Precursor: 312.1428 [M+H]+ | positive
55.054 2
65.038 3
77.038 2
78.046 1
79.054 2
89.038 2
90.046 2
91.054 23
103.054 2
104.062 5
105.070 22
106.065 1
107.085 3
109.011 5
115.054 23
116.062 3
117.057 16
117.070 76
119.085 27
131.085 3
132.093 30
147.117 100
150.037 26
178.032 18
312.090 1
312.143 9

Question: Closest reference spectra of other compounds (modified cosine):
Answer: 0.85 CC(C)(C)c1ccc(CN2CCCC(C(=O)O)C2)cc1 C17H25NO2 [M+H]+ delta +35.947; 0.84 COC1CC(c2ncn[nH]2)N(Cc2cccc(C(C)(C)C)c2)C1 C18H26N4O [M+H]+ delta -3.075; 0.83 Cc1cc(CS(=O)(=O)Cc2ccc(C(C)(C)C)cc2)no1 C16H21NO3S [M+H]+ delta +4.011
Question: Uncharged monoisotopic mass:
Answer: 311.1344
Question: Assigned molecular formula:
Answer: C19H21NOS
Question: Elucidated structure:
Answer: CC(C)(C)c1ccc(CN2C(=O)CSc3ccccc32)cc1
Question: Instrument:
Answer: Orbitrap ID-X, MSn scans merged into one pseudo-MS2
Question: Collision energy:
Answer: stepped or merged NCE 15/20/40/60
